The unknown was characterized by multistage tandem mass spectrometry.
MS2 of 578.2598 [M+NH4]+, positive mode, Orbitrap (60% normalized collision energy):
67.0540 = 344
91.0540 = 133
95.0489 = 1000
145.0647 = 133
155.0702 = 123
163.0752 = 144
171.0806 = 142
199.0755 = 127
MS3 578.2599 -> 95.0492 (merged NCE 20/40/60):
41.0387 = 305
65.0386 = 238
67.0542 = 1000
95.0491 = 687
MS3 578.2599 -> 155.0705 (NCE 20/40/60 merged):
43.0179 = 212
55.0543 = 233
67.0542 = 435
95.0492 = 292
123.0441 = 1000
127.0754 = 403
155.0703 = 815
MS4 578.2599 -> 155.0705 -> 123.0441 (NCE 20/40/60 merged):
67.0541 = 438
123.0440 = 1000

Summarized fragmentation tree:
C29H40NO11+ -(C23H33NO10)-> C6H7O+
C29H40NO11+ -(C21H29NO8)-> C8H11O3+ -(CH4O)-> C7H7O2+
formula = C29H36O11
smiles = COC(=O)C(O)C1C(C)(C)C(OC(C)=O)C2(O)C(=O)C1(C)C1CCC3(C)C(c4ccoc4)OC(=O)CC3C13OC23
